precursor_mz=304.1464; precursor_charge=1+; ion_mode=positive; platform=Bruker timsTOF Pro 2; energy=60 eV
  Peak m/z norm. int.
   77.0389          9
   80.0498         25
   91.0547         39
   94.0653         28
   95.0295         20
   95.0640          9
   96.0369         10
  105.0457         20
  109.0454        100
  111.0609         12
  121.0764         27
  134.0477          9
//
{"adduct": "[M+H]+", "formula": "C16H18FN3O2", "smiles": "Cn1cc(C2CC2C(=O)NCc2ccc(CO)c(F)c2)cn1"}
